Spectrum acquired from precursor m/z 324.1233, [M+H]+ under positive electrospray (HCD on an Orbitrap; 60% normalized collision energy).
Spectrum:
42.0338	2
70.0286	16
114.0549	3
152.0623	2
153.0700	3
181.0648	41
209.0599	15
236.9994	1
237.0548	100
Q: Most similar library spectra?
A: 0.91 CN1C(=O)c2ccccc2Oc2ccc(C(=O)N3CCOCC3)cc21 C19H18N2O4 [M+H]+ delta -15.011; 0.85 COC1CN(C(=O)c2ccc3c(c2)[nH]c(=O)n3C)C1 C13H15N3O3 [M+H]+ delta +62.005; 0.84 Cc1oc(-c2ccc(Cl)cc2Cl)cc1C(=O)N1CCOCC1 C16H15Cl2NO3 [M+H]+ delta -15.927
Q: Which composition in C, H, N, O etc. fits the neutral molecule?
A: C19H17NO4
Q: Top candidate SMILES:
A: O=C(c1c(-c2ccccc2)oc2ccc(O)cc12)N1CCOCC1
